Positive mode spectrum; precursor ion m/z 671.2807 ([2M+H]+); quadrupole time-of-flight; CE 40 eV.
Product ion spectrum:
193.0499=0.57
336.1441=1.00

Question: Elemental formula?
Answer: C17H21NO6
Question: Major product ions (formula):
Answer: 336.1441 C17H22NO6+; 193.0499 C10H9O4+
Question: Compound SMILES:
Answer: COc1cc(C(=O)NC2CCC(C(=O)O)CC2)cc2c1OCCO2
